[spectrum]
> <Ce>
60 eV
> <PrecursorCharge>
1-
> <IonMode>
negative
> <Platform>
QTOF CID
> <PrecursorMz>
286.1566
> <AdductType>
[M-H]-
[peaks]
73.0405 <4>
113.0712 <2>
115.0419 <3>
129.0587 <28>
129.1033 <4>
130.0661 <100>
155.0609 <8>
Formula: C16H21N3O2
Smiles: Cc1[nH]c2ccccc2c1C(=O)NCC(=O)NC(C)(C)C
